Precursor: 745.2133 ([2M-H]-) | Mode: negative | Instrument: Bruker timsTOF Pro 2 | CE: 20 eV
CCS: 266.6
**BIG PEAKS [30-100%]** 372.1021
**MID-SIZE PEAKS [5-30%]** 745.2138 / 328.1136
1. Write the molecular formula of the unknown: C18H19N3O4S
